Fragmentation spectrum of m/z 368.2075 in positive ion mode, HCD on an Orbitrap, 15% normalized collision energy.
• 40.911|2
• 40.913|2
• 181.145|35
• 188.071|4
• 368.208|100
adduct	[M+H]+
neutral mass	367.2008
formula	C20H25N5O2
fragments	188.071 C11H10NO2+; 181.145 C9H17N4+
smiles	CCn1cnnc1C1CCN(C(=O)Cc2c[nH]c3ccc(OC)cc23)CC1
name	1-[4-(4-ethyl-4H-1,2,4-triazol-3-yl)piperidin-1-yl]-2-(5-methoxy-1H-indol-3-yl)ethan-1-one
